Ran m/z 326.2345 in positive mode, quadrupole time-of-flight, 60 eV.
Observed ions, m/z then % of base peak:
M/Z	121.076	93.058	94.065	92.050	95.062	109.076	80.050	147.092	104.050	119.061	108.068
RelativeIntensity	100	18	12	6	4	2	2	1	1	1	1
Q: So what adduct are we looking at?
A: [M+H]+
Q: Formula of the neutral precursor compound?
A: C19H27N5
Q: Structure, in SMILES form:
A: c1cnn(C)c1C1C(CNc2ccnc(C)c2)CCCN1C1CC1
